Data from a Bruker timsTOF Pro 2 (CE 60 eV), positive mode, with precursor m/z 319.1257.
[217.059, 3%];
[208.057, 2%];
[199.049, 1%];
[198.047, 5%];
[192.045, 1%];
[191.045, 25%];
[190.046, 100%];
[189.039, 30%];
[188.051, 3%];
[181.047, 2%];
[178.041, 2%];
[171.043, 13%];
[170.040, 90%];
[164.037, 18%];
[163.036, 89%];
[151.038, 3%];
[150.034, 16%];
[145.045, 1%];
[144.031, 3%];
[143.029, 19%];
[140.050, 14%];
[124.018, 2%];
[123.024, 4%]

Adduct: [M+H]+
Neutral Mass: 318.1180
Formula: C17H16F2N2O2
Precursor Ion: C17H17F2N2O2+
Fragments: 217.059 C12H7F2N2+; 190.046 C11H6F2N+; 189.039 C11H5F2N+; 170.040 C11H5FN+; 150.034 C11H4N+
Rdbe: 10
Groups: amide; benzene ring; pyridine; aryl fluoride
Name: 5-(2,5-difluorophenyl)-N-(oxan-4-yl)pyridine-2-carboxamide
Smiles: c1cc(-c2cc(F)ccc2F)cnc1C(=O)NC1CCOCC1
